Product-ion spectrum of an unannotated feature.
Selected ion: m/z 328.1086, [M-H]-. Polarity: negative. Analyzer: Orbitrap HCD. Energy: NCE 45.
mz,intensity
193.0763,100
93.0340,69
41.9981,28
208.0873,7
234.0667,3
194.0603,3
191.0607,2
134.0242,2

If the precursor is [M-H]-, then M = 328.1086 + 1.0073 = 329.1159 Da.
Formula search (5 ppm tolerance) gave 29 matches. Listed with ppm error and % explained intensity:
C10H13F2N9O2 -0.5 ppm, 100%
C12H16F5N3O2 -1.2 ppm, 99%
C20H15N3O2 -1.7 ppm, 100%
C11H17FN7O2P -2.0 ppm, 100%
C13H12FN9O +3.0 ppm, 99%
Rather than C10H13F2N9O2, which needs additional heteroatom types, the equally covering C20H15N3O2 is selected (-1.7 ppm, RDBE 15).
What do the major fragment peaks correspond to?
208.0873 C13H10N3-, loss of C7H4O2
193.0763 C13H9N2-, loss of C7H5NO2
93.0340 C6H5O-, loss of C14H9N3O
41.9981 CNO-, loss of C19H14N2O; cyanate
Confirmed: O=C(NNc1c2ccccc2nc2ccccc12)c1ccc(O)cc1 (C20H15N3O2).
